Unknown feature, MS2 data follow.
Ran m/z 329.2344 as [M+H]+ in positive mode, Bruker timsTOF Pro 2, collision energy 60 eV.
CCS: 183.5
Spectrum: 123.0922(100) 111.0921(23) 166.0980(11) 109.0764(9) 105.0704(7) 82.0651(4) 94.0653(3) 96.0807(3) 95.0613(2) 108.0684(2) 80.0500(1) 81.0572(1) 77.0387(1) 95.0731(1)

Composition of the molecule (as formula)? C19H28N4O. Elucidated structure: Cc1nn(C)c(C)c1CNC(=O)NCc1ccccc1CC(C)C. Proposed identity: 1-{[2-(2-methylpropyl)phenyl]methyl}-3-[(1,3,5-trimethyl-1H-pyrazol-4-yl)methyl]urea.
